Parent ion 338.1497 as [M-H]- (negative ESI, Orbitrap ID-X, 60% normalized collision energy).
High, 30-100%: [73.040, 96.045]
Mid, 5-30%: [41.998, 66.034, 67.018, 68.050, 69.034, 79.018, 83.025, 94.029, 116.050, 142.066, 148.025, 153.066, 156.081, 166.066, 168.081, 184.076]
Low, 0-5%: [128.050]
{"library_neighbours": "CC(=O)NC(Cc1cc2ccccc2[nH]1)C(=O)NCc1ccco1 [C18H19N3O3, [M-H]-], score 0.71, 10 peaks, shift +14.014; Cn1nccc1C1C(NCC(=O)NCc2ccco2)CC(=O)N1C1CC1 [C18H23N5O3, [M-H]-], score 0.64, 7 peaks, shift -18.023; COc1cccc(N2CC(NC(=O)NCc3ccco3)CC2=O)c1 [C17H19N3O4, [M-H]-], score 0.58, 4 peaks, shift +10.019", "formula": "C19H21N3O3", "groups": "amide; benzene ring; indole; furan", "smiles": "O=C(CCCc1c[nH]c2ccccc12)NCC(=O)NCc1ccco1", "name": "N-({[(furan-2-yl)methyl]carbamoyl}methyl)-4-(1H-indol-3-yl)butanamide"}
